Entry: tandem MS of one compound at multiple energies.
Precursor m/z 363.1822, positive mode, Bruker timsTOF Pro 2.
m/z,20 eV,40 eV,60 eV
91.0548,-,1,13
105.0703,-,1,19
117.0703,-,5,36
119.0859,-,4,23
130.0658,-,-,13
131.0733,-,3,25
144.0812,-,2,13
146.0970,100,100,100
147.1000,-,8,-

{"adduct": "[M+H]+", "fragments": "146.0970 C10H12N+; 144.0812 C10H10N+; 131.0733 C9H9N+; 130.0658 C9H8N+; 119.0859 C9H11+; 117.0703 C9H9+; 105.0703 C8H9+; 91.0548 C7H7+", "formula": "C21H22N4O2", "smiles": "c1cccc2c1CN(Cc1nc(CC(=O)NCc3ccccc3)no1)CC2"}
